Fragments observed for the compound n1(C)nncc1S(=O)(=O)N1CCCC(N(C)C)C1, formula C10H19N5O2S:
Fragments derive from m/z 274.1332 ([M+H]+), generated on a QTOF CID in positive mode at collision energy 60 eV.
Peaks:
82.0410[3] 82.0663[5] 83.0737[5] 84.0817[41] 98.0975[100]
